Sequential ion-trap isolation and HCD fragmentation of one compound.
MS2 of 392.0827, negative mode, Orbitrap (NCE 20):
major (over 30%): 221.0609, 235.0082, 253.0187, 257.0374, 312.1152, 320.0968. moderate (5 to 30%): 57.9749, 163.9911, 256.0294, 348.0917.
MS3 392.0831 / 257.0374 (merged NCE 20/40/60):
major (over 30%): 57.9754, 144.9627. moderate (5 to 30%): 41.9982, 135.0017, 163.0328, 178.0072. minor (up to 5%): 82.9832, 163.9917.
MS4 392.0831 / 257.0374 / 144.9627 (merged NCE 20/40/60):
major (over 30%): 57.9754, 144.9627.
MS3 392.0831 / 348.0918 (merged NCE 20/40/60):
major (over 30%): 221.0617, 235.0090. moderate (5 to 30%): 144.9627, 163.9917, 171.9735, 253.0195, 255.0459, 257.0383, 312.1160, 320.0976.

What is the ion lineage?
C18H19ClN3O3S-, minus CO2 gives C17H19ClN3OS-
Adduct	[M-H]-
Formula	C18H20ClN3O3S
Class	Carboxylic acids and derivatives / Amino acids, peptides, and analogues
Smiles	CC(C)CC(NC(=O)c1nc(SCc2ccccc2)ncc1Cl)C(=O)O
